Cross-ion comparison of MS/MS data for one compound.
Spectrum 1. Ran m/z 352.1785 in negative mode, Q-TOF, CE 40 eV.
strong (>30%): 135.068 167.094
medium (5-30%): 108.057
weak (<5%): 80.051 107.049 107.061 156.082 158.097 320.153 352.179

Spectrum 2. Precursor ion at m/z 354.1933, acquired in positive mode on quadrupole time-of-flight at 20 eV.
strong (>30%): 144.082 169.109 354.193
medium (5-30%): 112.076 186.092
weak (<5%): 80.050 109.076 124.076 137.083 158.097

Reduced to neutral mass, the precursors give 353.1858 from 352.1785 as [M-H]-; 353.1860 from 354.1933 as [M+H]+.
Question: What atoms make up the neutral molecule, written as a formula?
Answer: C19H23N5O2
Question: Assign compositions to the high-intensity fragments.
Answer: from the [M+H]+ precursor, 186.092 C12H12NO+, 169.109 C7H13N4O+, 144.082 C10H10N+, 124.076 C7H10NO+, 112.076 C6H10NO+
Question: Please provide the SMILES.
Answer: c1cccc2c(CCC(=O)N3CC(OC)C(c4c[nH]nn4)C3)cn(C)c12
